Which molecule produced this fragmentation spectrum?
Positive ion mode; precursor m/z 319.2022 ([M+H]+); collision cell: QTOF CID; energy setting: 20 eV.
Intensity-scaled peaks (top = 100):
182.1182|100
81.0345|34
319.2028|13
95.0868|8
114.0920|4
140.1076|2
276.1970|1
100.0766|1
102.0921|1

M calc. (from [M+H]+): 319.2022 - 1.0073 = 318.1949 Da
Neutral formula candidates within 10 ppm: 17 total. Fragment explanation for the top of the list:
C11H26N8OS -0.3 ppm, 100%
C15H27FN2O4 -1.8 ppm, 100%
C18H26N2O3 +1.8 ppm, 100%
C13H27ClN6O +4.5 ppm, 100%
Candidate C18H26N2O3 preferred (+1.8 ppm, RDBE 7); candidates such as C11H26N8OS achieve the same coverage only with more heteroatom kinds.
Candidate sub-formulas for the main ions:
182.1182 C10H16NO2+, loss of C8H11NO
114.0920 C6H12NO+, loss of C12H15NO2
95.0868 C7H11+, loss of C11H16N2O3
81.0345 C5H5O+, loss of C13H22N2O2
Annotation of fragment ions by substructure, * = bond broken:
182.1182 *N(Cc1ccco1)CC1CCCO1
114.0920 *CN(*)CC1CCCO1
95.0868 *C(C1CC1)C1CC1
81.0345 *Cc1ccco1
Our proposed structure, O=C(NC(C1CC1)C1CC1)N(Cc1ccco1)CC1CCCO1, matches the formula C18H26N2O3.
